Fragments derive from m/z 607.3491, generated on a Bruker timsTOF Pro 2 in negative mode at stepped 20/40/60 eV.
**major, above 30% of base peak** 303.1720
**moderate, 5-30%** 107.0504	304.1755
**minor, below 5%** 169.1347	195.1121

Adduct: [2M-H]-
Formula: C17H24N2O3
Precursor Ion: C34H47N4O6-
Smiles: O=C(Cc1cccc(O)c1)NCCNC(=O)CC1CCCC1
